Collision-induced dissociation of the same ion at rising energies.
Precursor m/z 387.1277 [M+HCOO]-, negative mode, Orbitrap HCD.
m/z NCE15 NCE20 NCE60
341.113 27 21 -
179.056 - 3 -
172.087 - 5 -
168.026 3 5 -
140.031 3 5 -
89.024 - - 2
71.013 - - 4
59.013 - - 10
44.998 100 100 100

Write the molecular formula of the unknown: C18H16F2N4O
Deduced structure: Cc1cc(NC(=O)NCc2ccc(F)c(F)c2)nn1-c1ccccc1
